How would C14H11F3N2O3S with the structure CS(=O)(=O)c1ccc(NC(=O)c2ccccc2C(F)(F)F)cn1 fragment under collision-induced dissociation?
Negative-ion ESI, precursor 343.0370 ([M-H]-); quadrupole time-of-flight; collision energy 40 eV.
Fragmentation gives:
89.0145 (4, C5HN2-), 90.0231 (4), 105.0463 (3, C6H5N2-), 118.0179 (41), 133.0409 (8), 145.0271 (100, C7H4F3-), 197.0030 (14, C7H5N2O3S-), 212.0517 (3), 219.0573 (7), 264.0516 (13, C13H7F3N2O-), 343.0381 (5, C14H10F3N2O3S-)
